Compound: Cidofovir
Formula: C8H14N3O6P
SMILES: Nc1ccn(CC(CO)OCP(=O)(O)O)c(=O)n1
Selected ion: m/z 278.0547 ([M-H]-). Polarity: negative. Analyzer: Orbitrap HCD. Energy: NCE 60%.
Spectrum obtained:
Dominant, >30%:
62.9637, 80.9742, 110.9848
Intermediate, 5-30%:
41.9981, 67.0297, 78.9586, 110.0356
